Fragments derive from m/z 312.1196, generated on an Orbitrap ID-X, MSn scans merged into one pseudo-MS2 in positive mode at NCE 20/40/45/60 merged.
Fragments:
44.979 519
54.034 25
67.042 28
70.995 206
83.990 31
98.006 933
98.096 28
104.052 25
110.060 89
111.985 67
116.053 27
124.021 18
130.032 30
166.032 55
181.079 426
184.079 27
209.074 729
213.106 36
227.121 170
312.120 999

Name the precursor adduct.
[M+H]+
Which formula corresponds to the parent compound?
C14H21N3OS2
What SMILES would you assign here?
N1(Cc2cncs2)CCCC(C(=O)N2CCSCC2)C1
Which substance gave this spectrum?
4-{1-[(1,3-thiazol-5-yl)methyl]piperidine-3-carbonyl}thiomorpholine
